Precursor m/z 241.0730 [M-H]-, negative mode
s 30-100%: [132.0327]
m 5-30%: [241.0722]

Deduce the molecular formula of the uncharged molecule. C12H10N4O2
Structure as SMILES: Cn1cc(-c2nc(-c3ccc(O)cc3)no2)cn1
MS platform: Bruker timsTOF Pro 2
Which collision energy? 20 eV
Collision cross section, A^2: 159.3
